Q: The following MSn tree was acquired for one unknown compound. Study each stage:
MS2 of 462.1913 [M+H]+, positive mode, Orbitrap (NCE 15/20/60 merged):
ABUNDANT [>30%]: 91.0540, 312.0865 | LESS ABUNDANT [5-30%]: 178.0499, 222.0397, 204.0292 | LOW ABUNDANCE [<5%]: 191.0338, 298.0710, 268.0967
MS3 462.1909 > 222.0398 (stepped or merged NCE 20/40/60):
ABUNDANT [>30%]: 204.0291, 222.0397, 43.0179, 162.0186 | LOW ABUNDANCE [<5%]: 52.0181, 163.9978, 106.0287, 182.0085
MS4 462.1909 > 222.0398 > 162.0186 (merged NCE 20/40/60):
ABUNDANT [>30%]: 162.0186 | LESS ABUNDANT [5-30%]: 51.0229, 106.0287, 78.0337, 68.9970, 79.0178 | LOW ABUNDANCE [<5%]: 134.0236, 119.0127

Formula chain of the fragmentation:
C27H28NO6+ -(C17H20O)-> C10H8NO5+ -(C2H4O2)-> C8H4NO3+
formula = C27H27NO6
name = benzyl 2-amino-4-(2-butoxyphenyl)-7-methyl-5-oxo-4H,5H-pyrano[4,3-b]pyran-3-carboxylate
smiles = CCCCOc1ccccc1C1C(C(=O)OCc2ccccc2)=C(N)Oc2cc(C)oc(=O)c21
